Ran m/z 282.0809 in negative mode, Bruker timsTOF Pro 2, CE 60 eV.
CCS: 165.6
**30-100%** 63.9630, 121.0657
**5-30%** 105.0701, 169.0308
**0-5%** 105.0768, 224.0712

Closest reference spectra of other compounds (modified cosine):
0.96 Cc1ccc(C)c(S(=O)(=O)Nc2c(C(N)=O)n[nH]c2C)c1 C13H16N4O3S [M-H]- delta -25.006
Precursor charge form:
[M-H]-
Mass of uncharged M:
283.0878
Formula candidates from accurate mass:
C13H17NO4S (+1.2 ppm), C6H12ClF2N9 (+3.4 ppm), C10H15F2NO6 (+5.1 ppm), C13H14FNO5 (+9.1 ppm); 28 CHNOPSFCl formulas within 10 ppm
Formula:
C13H17NO4S
MS2 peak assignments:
105.0701 C8H9-; 63.9630 O2S-
Structural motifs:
carboxylic acid; sulfonamide; benzene ring
Name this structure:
2-[N-(prop-2-en-1-yl)-3,4-dimethylbenzenesulfonamido]acetic acid
Best-matching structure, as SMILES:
C=CCN(CC(=O)O)S(=O)(=O)c1ccc(C)c(C)c1
